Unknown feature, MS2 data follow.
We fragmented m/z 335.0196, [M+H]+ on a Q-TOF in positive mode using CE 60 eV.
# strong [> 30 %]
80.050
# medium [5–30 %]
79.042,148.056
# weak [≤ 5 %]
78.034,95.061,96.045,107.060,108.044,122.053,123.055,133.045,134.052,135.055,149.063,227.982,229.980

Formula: C15H12BrFN2O
Groups: amide; benzene ring; pyridine; aryl fluoride; aryl bromide
Name: 5-bromo-8-fluoro-2-(pyridine-4-carbonyl)-1,2,3,4-tetrahydroisoquinoline
Smiles: O=C(c1ccncc1)N1CCc2c(Br)ccc(F)c2C1
